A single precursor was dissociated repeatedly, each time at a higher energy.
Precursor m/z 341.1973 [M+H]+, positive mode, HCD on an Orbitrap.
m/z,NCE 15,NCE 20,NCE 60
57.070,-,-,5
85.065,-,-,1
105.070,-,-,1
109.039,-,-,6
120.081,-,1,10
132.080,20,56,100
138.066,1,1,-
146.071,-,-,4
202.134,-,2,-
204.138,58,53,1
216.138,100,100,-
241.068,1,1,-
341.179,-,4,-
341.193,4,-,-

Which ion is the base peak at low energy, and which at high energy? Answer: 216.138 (C14H18NO+) and 132.080 (C9H10N+), respectively.
FORMULA	C19H24N4O2
NAME	1-METHYL-N-{[1-(3-METHYLBUTANOYL)-2,3-DIHYDRO-1H-INDOL-5-YL]METHYL}-1H-PYRAZOLE-5-CARBOXAMIDE
SMILES	CC(C)CC(=O)N1CCc2cc(CNC(=O)c3ccnn3C)ccc21
